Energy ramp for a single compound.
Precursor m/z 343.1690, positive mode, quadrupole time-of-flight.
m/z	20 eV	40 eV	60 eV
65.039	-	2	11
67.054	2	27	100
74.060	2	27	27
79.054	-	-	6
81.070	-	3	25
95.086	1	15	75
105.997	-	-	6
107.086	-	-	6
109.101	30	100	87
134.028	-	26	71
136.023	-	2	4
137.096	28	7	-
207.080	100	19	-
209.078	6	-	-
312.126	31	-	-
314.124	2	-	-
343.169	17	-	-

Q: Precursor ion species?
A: [M+H]+
Q: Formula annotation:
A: C16H26N2O4S
Q: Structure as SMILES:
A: CNC(=O)CC1CS(=O)(=O)CCN1C(=O)CC1CC2CCC1C2
